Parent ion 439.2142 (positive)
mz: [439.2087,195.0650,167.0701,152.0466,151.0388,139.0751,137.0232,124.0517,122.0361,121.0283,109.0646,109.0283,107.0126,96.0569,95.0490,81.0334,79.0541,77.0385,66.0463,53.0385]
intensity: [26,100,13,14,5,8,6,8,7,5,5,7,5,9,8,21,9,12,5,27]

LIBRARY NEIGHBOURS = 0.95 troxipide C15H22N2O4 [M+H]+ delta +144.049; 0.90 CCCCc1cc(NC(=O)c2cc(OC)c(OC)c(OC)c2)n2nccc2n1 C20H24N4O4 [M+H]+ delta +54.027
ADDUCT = [M+H]+
FORMULA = C27H26N4O2
NAME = N-[1H-benzimidazol-2-yl(phenyl)methyl]-2-[1-(2-methoxyethyl)-1H-indol-3-yl]acetamide
SMILES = COCCn1cc(CC(=O)NC(c2ccccc2)c2nc3ccccc3[nH]2)c2ccccc21
INSTRUMENT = Orbitrap ID-X, MSn scans merged into one pseudo-MS2
COLLISION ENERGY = stepped or merged NCE 20/30/40/60
